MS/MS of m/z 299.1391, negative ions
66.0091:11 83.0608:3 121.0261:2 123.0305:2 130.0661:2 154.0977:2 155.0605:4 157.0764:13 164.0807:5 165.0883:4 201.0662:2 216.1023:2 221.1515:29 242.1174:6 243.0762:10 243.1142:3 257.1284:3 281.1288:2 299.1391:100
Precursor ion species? [M-H]-
Neutral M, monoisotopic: 300.1465
Empirical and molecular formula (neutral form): C12H21ClN6O
Structure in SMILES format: CCCCN(NC(C)=O)c1nc(Cl)nc(NC(C)C)n1
Which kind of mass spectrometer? Orbitrap ID-X
Which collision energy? stepped or merged NCE 20/30/60
